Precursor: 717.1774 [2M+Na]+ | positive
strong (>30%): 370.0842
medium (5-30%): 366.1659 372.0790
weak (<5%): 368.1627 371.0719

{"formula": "C16H17N3O4S", "instrument": "Bruker timsTOF Pro 2", "collision_energy": "20 eV", "ccs": "249.1"}
